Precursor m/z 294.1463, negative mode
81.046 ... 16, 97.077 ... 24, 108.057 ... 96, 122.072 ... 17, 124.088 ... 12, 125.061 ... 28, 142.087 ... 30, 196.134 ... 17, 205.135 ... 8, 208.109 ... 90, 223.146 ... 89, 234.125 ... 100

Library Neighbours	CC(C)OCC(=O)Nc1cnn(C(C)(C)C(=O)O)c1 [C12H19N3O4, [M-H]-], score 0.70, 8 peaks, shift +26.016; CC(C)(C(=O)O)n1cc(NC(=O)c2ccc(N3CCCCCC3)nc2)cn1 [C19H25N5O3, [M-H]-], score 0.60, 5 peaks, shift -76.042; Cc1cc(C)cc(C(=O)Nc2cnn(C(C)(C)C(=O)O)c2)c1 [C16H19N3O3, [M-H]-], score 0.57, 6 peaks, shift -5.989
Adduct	[M-H]-
Formula	C14H21N3O4
Fragments	234.125 C12H16N3O2-, 208.109 C10H14N3O2-, 108.057 C5H6N3-
Rdbe	6
Smiles	CC1CC(C(=O)Nc2cnn(C(C)(C)C(=O)O)c2)CCO1
Name	2-methyl-2-[4-(2-methyloxane-4-amido)-1H-pyrazol-1-yl]propanoic acid
Instrument	Bruker timsTOF Pro 2
Collision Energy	40 eV
Ccs	173.2
